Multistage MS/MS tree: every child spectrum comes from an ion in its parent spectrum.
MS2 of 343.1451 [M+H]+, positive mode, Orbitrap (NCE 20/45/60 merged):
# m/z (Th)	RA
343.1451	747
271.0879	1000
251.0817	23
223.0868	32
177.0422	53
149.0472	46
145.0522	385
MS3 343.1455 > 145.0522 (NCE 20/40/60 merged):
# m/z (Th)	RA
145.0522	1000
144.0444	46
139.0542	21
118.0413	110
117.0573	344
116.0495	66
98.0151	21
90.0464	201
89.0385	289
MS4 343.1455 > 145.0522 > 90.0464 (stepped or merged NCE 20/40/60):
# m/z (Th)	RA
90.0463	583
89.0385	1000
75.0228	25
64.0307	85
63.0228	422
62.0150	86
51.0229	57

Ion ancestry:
C19H20FN2O3+ -(C10H13FNO2)-> C9H7NO+ -(C2HNO)-> C7H6+
{"formula": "C19H19FN2O3", "smiles": "CC(C)(O)COc1ccc2c(Oc3ccc(N)cc3F)ccnc2c1"}
